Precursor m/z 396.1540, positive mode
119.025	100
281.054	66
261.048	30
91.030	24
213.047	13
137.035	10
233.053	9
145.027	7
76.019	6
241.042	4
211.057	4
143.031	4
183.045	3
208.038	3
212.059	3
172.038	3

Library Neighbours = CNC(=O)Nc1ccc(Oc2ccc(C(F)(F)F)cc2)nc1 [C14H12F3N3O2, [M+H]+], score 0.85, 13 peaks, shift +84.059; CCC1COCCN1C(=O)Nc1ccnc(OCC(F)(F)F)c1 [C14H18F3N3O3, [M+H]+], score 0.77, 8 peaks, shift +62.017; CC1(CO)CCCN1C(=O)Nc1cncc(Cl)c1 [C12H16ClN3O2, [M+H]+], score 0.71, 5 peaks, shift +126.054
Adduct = [M+H]+
Candidate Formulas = C14H26FN5O3S2 (+1.6 ppm), C19H20F3N3O3 (+2.7 ppm), C19H26NO6P (-7.7 ppm), C12H28Cl2FN5O4 (-8.9 ppm), C11H21F4N5O6 (+9.9 ppm); 128 CHNOPSFCl formulas within 10 ppm
Formula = C19H20F3N3O3
Precursor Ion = C19H21F3N3O3+
Smiles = CN(CC1CC(O)C1)C(=O)Nc1ccc(Oc2ccc(C(F)(F)F)cc2)nc1
Instrument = Bruker timsTOF Pro 2
Collision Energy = 60 eV
Ccs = 197.0
